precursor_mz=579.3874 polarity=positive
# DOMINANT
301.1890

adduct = [2M+Na]+
neutral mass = 278.1994
formula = C16H26N2O2
instrument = Bruker timsTOF Pro 2
collision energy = 20/40/60 eV combined
ccs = 255.9
